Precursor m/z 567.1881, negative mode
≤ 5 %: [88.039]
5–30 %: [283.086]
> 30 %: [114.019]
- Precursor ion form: [2M-H]-
- Chemical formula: C13H14F2N2O3
- Structural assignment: c1c(F)cc2c(c1F)CCN(C(=O)NCCC(=O)O)C2
- Instrument: Bruker timsTOF Pro 2
- Which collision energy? 60 eV
- CCS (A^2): 235.8
